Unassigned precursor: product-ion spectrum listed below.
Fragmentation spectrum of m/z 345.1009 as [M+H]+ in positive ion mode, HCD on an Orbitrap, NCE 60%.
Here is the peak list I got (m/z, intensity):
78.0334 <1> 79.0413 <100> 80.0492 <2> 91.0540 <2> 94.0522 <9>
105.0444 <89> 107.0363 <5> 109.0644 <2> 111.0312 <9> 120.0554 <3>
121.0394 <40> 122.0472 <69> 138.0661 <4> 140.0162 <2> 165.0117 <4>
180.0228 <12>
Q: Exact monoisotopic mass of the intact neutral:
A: 344.0943
Q: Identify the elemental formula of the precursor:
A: C16H17N4O3S+
Q: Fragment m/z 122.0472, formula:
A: C6H6N2O+
Q: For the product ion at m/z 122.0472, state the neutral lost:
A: C10H11N2O2S
Q: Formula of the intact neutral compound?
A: C16H16N4O3S
Q: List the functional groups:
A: amide; benzene ring; pyridine
Q: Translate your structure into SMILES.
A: Cc1cccc(OCC(=O)NC(=S)NNC(=O)c2ccncc2)c1
